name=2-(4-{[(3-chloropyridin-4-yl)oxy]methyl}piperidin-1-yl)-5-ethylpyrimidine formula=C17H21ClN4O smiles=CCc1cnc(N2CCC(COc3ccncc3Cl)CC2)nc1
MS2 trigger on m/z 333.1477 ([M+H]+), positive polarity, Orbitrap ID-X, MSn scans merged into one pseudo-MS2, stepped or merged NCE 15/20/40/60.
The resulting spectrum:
{"masses": [41.0386,53.0385,69.0698,124.0869,125.0709,136.0869,148.0869,150.1025,161.0947,162.1026,174.1027,176.1183,204.1495,333.1470], "heights": [2,2,3,3,7,25,4,13,3,4,5,7,100,3]}
